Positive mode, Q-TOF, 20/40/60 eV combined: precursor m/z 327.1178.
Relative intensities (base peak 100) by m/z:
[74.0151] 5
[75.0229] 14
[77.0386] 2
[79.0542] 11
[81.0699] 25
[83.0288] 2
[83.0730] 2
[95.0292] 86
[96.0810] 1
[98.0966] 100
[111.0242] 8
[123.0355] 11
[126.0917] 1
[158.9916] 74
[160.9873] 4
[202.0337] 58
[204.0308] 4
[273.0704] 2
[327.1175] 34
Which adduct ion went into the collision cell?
[M+H-CH3OH]+
Formula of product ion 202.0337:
C8H9FNO2S+
Precursor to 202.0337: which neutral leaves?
C7H11NO
Give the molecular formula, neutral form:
C16H23FN2O4S
How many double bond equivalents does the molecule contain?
6
List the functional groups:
amide, methoxy, sulfonamide, benzene ring, aryl fluoride
Structure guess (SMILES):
CC(NS(=O)(=O)c1ccccc1F)C(=O)NC(C)C(OC)C1CC1
